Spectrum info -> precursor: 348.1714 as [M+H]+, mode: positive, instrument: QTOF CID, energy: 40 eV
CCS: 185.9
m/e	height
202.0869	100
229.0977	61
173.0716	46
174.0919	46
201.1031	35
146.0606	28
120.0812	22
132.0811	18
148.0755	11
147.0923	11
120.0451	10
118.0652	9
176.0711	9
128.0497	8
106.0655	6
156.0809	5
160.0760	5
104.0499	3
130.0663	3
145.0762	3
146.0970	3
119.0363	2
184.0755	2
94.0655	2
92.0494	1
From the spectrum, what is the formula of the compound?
C21H21N3O2
Structure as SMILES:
N#CCCN(C(=O)CCC(=O)N1CCc2ccccc21)c1ccccc1
